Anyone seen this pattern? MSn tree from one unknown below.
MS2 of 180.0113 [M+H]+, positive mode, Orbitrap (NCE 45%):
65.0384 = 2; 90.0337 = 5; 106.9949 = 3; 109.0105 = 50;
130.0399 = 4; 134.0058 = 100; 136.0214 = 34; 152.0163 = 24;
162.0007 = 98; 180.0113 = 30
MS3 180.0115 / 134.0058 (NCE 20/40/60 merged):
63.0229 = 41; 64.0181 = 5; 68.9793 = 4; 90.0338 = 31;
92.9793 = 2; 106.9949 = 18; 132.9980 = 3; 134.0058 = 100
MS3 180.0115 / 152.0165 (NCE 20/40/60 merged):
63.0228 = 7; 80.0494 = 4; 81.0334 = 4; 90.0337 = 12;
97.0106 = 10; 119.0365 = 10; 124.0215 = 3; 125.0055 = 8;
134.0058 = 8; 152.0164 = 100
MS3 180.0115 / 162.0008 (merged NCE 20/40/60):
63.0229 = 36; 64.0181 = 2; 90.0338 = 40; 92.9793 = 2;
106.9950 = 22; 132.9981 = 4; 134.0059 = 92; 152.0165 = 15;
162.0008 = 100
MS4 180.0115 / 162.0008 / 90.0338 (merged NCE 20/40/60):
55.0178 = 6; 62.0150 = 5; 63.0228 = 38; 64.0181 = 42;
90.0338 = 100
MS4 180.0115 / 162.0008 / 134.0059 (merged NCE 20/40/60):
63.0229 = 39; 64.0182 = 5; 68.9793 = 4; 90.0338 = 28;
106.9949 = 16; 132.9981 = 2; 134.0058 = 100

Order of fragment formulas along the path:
C8H6NO2S+, minus CH2O2 gives C7H4NS+
C8H6NO2S+, minus CO gives C7H6NOS+
C8H6NO2S+, minus H2O gives C8H4NOS+, minus CO gives C7H4NS+
- Which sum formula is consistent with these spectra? C8H5NO2S
- Putative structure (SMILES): c1cc(C(=O)O)c2sncc2c1
